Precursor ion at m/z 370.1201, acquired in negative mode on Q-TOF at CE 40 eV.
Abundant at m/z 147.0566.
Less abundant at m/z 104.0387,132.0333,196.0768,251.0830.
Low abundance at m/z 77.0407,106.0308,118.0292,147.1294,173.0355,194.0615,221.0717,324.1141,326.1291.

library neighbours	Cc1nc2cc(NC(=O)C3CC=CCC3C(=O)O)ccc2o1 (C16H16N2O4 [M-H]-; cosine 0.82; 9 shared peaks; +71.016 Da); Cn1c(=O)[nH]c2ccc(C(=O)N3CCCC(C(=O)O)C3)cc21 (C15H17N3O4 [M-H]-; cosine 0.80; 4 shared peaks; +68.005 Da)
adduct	[M-H]-
neutral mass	371.1270
formula	C22H17N3O3
fragments	251.0830 C15H11N2O2-, 196.0768 C13H10NO-, 194.0615 C13H8NO-, 147.0566 C8H7N2O-, 132.0333 C7H4N2O-, 104.0387 C6H4N2-
smiles	Cc1nc2cc(NC(=O)c3ccccc3NC(=O)c3ccccc3)ccc2o1
